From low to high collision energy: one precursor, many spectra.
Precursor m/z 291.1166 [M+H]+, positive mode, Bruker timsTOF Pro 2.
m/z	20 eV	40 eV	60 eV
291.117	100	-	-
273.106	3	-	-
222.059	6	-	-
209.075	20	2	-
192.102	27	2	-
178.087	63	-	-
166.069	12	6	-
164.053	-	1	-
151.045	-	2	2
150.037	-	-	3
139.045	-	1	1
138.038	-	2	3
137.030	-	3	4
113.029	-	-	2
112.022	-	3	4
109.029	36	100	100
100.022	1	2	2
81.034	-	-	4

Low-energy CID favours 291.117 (C15H19N2O2S+), whereas high-energy CID favours 109.029 (C6H5O2+).
FORMULA	C15H18N2O2S
SMILES	Cc1csc(C2CCCCN2C(=O)c2occc2C)n1
